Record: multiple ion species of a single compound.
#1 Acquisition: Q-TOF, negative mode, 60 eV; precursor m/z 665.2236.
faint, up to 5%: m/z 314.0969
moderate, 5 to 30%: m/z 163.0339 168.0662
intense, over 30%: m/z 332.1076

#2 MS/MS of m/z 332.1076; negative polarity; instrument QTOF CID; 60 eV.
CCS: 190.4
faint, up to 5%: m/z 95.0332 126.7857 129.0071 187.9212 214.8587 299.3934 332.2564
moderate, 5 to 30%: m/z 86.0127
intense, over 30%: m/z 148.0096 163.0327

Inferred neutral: 333.1154 from 665.2236 as [2M-H]-, 333.1149 from 332.1076 as [M-H]-
formula	C16H19N3O3S
fragments	from the [M-H]- precursor, 163.0327 C8H7N2S-; 148.0096 C7H4N2S-
smiles	Cn1cc(C(=O)NC2CCC(C(=O)O)CC2)c(-c2cccs2)n1
name	4-[1-methyl-3-(thiophen-2-yl)-1H-pyrazole-4-amido]cyclohexane-1-carboxylic acid
